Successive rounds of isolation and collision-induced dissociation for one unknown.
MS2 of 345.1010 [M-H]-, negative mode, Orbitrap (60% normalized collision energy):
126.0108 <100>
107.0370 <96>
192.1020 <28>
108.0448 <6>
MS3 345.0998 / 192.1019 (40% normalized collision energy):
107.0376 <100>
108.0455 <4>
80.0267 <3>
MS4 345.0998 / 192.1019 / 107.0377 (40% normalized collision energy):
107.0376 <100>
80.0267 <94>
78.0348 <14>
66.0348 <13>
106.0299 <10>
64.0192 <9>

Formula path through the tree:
C18H18ClN2O3-, minus C7H4ClNO gives C11H14NO2-, minus C5H9O gives C6H5NO-
FORMULA	C18H19ClN2O3
SMILES	O=C(Nc1ccc(Cl)cc1)Nc1cccc(OCC2CCCO2)c1
